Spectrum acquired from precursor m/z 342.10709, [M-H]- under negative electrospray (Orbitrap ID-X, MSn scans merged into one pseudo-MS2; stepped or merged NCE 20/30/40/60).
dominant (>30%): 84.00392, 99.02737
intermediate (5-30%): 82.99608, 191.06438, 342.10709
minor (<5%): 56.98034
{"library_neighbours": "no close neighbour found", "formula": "C18H18FN3OS", "groups": "amide, benzene ring, thiazole, aryl fluoride", "name": "N-(3-FLUORO-4-METHYLPHENYL)-4-(PROPAN-2-YL)-2-(1H-PYRROL-1-YL)-1,3-THIAZOLE-5-CARBOXAMIDE", "smiles": "Cc1ccc(NC(=O)c2sc(-n3cccc3)nc2C(C)C)cc1F"}
